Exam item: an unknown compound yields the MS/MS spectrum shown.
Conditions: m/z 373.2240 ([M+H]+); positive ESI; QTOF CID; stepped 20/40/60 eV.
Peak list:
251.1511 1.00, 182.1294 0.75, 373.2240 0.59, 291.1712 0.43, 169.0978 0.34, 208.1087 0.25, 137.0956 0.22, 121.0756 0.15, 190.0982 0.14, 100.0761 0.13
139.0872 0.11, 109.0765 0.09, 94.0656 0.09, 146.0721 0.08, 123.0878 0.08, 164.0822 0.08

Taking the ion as [M+H]+, the neutral mass is 373.2240 - 1.0073 = 372.2167 Da.
Q: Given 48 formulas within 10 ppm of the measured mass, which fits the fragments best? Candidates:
C17H29FN4O4 -1.5 ppm, 80%
C20H28N4O3 +1.6 ppm, 96%
C15H29ClN8O +3.9 ppm, 80%
C14H29N8O2P +4.3 ppm, 96%
C13H25FN10O2 +5.7 ppm, 85%
Parsimony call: C20H28N4O3 (+1.6 ppm, RDBE 9) beats C14H29N8O2P, which covers the fragments equally but needs more heteroatom kinds.
How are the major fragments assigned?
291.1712 C16H23N2O3+, loss of C4H6N2
251.1511 C12H19N4O2+, loss of C8H10O
208.1087 C10H14N3O2+, loss of C10H15NO
182.1294 C9H16N3O+, loss of C11H13NO2
169.0978 C8H13N2O2+, loss of C12H16N2O
137.0956 C9H13O+, loss of C11H16N4O2
121.0756 C7H9N2+, loss of C13H20N2O3
Correct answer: c1c(C)cc(C)cc1OCCNC(=O)N1CCOC(C)(c2cnn(C)c2)C1 with formula C20H28N4O3
